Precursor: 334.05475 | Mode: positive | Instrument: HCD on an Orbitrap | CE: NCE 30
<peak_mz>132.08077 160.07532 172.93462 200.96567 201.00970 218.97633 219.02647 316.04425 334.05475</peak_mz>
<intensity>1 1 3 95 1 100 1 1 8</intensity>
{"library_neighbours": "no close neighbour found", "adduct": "[M+H]+", "formula": "C15H16BrN3O", "fragments": "200.96567 C6H6BrN2O+", "smiles": "CCn1cc(Br)c(C(=O)Nc2ccc3c(c2)CCC3)n1"}
